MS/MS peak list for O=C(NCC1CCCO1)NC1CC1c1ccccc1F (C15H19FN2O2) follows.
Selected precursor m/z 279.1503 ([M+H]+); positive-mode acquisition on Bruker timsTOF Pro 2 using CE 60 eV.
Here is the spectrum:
++ (5-30%): 83.0294 / 117.0581 / 135.0608 [C9H8F+] / 136.0579 [C8H7FN+] / 137.0642 [C8H8FN+]
+++ (>30%): 109.0455 [C7H6F+] / 115.0551 / 133.0457 [C9H6F+]
Collision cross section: 161.6
